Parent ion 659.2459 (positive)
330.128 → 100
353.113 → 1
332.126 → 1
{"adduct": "[2M+H]+", "formula": "C17H19N3O2S", "instrument": "Bruker timsTOF Pro 2", "collision_energy": "20 eV", "ccs": "230.7"}
